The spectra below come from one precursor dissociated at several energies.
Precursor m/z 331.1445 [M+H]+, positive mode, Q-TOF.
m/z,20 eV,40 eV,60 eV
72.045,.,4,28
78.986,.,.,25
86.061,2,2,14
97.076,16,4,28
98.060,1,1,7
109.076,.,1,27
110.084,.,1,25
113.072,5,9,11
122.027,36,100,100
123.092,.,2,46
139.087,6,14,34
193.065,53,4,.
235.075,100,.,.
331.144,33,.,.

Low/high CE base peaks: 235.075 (C8H15N2O4S+) / 122.027 (C3H8NO2S+).
Interpreted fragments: 235.075 C8H15N2O4S+, 193.065 C6H13N2O3S+, 139.087 C7H11N2O+, 123.092 C7H11N2+, 122.027 C3H8NO2S+, 113.072 C5H9N2O+, 110.084 C6H10N2+, 109.076 C6H9N2+
Molecular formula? C13H22N4O4S
Elucidated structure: n1[nH]c(C)c(C2COCCN2C(=O)CN(C)S(C)(=O)=O)c1C
